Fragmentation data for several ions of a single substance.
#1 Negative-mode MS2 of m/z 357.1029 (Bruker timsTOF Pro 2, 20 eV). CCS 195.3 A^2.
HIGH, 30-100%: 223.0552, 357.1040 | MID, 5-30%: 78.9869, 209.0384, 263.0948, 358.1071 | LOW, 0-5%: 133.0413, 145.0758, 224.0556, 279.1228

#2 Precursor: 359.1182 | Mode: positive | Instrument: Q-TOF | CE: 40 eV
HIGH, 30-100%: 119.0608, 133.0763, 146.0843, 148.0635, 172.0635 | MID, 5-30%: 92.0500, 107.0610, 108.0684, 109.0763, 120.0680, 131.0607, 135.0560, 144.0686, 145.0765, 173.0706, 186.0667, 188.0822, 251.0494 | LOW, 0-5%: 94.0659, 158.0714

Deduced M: 358.1102 from 357.1029 as [M-H]-, 358.1109 from 359.1182 as [M+H]+.
- Give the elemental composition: C17H18N4O3S
- Fragmentation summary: from the [M+H]+ precursor, 172.0635 C10H8N2O+; 148.0635 C8H8N2O+; 146.0843 C9H10N2+; 133.0763 C8H9N2+; 119.0608 C7H7N2+
- Which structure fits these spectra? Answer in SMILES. CS(=O)(=O)Cc1nc2ccccc2n1CC(=O)NCc1ccccn1
- Record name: 2-[2-(methanesulfonylmethyl)-1H-1,3-benzodiazol-1-yl]-N-[(pyridin-2-yl)methyl]acetamide
